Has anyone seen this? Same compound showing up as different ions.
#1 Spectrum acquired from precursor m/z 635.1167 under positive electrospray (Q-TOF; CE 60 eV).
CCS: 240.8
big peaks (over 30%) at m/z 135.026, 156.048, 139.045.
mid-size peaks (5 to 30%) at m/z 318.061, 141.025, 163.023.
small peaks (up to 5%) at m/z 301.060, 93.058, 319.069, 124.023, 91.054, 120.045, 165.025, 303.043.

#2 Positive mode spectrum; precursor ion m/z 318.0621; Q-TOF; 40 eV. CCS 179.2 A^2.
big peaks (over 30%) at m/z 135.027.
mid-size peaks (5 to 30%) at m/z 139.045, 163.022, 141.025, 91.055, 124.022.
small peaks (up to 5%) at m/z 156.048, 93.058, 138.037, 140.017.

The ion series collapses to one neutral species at 317.0547 from 635.1167 as [2M+H]+; 317.0548 from 318.0621 as [M+H]+.
- What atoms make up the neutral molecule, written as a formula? C16H15NO2S2
- Exercise: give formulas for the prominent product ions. from the [2M+H]+ precursor, 318.061 C16H16NO2S2+; 156.048 C7H10NOS+; 141.025 C6H7NOS+; 139.045 C7H9NS+; 135.026 C8H7S+
- Assigned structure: CS(=O)c1ccc(NC(=O)C2CSc3ccccc32)cc1
